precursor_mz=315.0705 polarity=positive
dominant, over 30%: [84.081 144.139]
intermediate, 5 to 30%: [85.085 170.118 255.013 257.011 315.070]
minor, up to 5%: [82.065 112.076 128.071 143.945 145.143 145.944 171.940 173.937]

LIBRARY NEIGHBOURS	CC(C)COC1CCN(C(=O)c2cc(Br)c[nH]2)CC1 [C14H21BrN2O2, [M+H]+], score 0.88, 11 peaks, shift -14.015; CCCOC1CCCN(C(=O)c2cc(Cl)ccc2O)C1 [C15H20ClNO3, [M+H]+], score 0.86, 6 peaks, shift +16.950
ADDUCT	[M+H]+
FORMULA	C13H19BrN2O2
SMILES	CCCOC1CCCN(C(=O)c2cc(Br)c[nH]2)C1
NAME	1-(4-bromo-1H-pyrrole-2-carbonyl)-3-propoxypiperidine
INSTRUMENT	Bruker timsTOF Pro 2
COLLISION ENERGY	20/40/60 eV combined
CCS	163.4
